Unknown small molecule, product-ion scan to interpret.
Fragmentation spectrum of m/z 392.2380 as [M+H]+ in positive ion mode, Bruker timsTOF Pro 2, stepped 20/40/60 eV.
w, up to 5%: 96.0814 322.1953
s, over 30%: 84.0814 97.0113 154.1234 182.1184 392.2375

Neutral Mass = 391.2293
Fragments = 182.1184 C10H16NO2+, 97.0113 C5H5S+, 84.0814 C5H10N+
Formula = C21H33N3O2S
Groups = amide, tertiary amine, piperidine, thiophene
Smiles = C1(CNC(=O)C2CCCCN2C(=O)C(C)C)CCCN(Cc2cccs2)C1
Name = 1-(2-methylpropanoyl)-N-({1-[(thiophen-2-yl)methyl]piperidin-3-yl}methyl)piperidine-2-carboxamide
